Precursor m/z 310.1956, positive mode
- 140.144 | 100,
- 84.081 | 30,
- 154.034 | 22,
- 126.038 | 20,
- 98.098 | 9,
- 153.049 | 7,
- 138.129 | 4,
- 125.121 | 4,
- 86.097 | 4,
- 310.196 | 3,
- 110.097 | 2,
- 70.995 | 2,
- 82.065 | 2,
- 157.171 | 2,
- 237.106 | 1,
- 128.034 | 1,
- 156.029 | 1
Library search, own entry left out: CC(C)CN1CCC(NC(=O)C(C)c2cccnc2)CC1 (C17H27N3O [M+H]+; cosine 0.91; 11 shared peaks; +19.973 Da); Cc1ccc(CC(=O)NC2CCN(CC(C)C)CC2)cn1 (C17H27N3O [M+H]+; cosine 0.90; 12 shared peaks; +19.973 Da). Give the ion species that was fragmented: [M+H]+. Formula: C16H27N3OS. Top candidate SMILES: CCc1nc(CC(=O)NC2CCN(CC(C)C)CC2)cs1. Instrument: Bruker timsTOF Pro 2. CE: 40 eV. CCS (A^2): 177.3.
